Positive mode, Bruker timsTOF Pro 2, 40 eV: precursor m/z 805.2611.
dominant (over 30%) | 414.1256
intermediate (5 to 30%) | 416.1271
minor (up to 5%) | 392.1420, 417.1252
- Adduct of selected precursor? [2M+Na]+
- Which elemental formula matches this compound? C22H21N3O2S
